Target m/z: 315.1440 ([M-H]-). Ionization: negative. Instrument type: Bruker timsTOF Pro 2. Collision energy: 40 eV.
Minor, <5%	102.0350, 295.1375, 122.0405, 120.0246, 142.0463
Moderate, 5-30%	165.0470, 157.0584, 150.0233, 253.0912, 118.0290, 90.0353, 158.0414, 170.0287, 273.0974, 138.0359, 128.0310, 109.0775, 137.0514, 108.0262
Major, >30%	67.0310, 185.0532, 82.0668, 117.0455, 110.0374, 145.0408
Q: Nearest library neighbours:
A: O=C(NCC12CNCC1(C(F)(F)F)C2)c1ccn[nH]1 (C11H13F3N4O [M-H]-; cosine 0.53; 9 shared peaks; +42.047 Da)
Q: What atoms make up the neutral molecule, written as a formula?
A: C14H19F3N4O
Q: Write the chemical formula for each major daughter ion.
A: 185.0532 C8H7F2N2O-; 165.0470 C8H6FN2O-; 117.0455 C7H5N2-; 110.0374 C4H4N3O-; 82.0668 C5H8N-
Q: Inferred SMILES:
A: CC(C)n1nccc1C(=O)NCC12CNCC1(C(F)(F)F)C2
